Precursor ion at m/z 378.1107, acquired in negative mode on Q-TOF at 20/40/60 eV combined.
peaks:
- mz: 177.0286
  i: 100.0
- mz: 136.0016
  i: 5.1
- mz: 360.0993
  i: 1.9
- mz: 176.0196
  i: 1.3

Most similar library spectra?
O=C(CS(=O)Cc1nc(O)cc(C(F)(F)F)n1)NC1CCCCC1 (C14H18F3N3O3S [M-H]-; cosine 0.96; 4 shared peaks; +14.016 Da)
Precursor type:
[M-H]-
Write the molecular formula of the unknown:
C15H20F3N3O3S
Precursor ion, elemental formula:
C15H19F3N3O3S-
Main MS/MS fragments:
177.0286 C6H4F3N2O-
Functional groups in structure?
amide, pyrimidine, trifluoromethyl
Proposed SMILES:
CC1CCC(NC(=O)CS(=O)Cc2nc(O)cc(C(F)(F)F)n2)CC1
